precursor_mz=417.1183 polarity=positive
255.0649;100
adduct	[M+H]+
neutral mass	416.1107
candidate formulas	C21H20O9 (+0.7 ppm), C14H21Cl2F3N6O (+1.0 ppm), C12H14F2N10O5 (-1.6 ppm), C18H21FO10 (-2.0 ppm), C14H22F6O5S (+4.3 ppm); 123 CHNOPSFCl formulas within 5 ppm
formula	C21H20O9
precursor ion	C21H21O9+
fragments	255.0649 C15H11O4+
class	Isoflavonoid O-glycosides
smiles	c1cc2c(=O)c(-c3ccc(O)cc3)coc2cc1OC1OC(CO)C(O)C(O)C1O
name	Daidzin
reported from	Glycine max, Pueraria montana and 27 more
instrument	Orbitrap ID-X
collision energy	NCE 20
